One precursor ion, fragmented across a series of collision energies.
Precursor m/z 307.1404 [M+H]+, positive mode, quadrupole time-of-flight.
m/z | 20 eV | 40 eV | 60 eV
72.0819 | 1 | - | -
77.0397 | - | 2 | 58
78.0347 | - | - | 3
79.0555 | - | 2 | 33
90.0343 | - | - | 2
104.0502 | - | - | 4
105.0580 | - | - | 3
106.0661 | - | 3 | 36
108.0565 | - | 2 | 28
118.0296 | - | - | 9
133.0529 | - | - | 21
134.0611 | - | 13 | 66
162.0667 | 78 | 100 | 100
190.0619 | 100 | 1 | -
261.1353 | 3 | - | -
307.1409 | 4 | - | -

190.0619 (C9H8N3O2+) dominates at low energy and 162.0667 (C8H8N3O+) at high energy.
fragments	190.0619 C9H8N3O2+, 162.0667 C8H8N3O+, 108.0565 C5H6N3+, 106.0661 C7H8N+
formula	C14H18N4O4
smiles	Cc1[nH]c2ccnn2c(=O)c1CC(=O)NC(C(=O)O)C(C)C
